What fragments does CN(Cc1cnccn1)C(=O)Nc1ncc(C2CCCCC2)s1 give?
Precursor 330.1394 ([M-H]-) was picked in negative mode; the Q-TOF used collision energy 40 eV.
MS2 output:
190.0733	100
175.0500	95
141.0743	75
281.1279	63
147.0671	59	C7H7N4-
174.1034	41
166.0705	38	C9H12NS-
132.0431	34
268.1563	27
107.0491	22
296.1517	18
189.0667	17
287.1320	16
247.0553	14	C10H9N5OS-
297.1606	12
188.0589	11
